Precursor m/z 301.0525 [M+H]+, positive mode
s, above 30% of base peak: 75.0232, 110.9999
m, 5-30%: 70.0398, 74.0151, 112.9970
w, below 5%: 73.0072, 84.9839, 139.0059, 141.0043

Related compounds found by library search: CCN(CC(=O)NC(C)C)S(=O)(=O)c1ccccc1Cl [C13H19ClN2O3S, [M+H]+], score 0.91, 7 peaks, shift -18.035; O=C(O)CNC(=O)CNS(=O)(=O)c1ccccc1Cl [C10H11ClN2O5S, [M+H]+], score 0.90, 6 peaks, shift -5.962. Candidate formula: C11H13ClN4O2S. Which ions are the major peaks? 110.9999 C6H4Cl+; 75.0232 C6H3+; 74.0151 C6H2+; 70.0398 C2H4N3+. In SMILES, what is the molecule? CC(Cn1cncn1)NS(=O)(=O)c1ccc(Cl)cc1. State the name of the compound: 4-chloro-N-[1-(1H-1,2,4-triazol-1-yl)propan-2-yl]benzene-1-sulfonamide. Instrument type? Bruker timsTOF Pro 2. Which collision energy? 60 eV. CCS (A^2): 165.3.
